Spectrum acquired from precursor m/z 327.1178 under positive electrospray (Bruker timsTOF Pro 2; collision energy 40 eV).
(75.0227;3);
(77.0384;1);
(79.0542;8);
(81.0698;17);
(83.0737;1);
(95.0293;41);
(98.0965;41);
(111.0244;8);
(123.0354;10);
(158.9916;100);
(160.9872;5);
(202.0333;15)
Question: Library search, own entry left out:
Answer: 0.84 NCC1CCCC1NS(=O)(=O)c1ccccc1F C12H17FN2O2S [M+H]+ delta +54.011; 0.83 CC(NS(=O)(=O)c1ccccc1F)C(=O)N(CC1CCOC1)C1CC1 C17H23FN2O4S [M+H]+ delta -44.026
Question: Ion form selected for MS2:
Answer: [M+H-CH3OH]+
Question: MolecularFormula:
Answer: C16H23FN2O4S
Question: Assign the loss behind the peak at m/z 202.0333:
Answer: C7H11NO
Question: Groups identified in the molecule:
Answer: amide; methoxy; sulfonamide; benzene ring; aryl fluoride
Question: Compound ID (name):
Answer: (2S)-N-(1-cyclopropyl-1-methoxypropan-2-yl)-2-(2-fluorobenzenesulfonamido)propanamide
Question: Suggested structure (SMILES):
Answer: COC(C1CC1)C(C)NC(=O)C(C)NS(=O)(=O)c1ccccc1F
